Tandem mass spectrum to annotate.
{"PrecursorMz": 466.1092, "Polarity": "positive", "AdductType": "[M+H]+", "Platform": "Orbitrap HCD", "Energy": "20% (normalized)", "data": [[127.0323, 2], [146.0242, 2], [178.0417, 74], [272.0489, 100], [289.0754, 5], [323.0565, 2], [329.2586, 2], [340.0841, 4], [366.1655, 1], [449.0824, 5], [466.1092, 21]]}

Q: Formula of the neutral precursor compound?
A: C23H20ClN5O2S
Q: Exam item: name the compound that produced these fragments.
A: N-(3-{[2-(5-CHLORO-1H-INDOL-3-YL)ETHYL]CARBAMOYL}PHENYL)-5-CYCLOPROPYL-1,3,4-THIADIAZOLE-2-CARBOXAMIDE
Q: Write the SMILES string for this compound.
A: O=C(NCCc1c[nH]c2ccc(Cl)cc12)c1cccc(NC(=O)c2nnc(C3CC3)s2)c1
